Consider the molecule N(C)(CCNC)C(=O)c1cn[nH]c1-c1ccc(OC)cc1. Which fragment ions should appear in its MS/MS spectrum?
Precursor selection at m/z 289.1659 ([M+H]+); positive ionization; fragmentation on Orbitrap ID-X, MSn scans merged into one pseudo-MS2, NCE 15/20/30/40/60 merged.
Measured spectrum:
mz,intensity,formula
258.124,999,C14H16N3O2+
201.066,430,C11H9N2O2+
174.055,160,
146.060,132,
214.098,126,C12H12N3O+
243.100,119,C13H13N3O2+
58.065,82,C3H8N+
289.166,82,C15H21N4O2+
188.082,79,C10H10N3O+
158.047,62,C9H6N2O+
186.042,51,C10H6N2O2+
95.049,38,C6H7O+
144.055,35,
200.082,32,C11H10N3O+
158.060,31,C10H8NO+
89.107,30,C4H13N2+
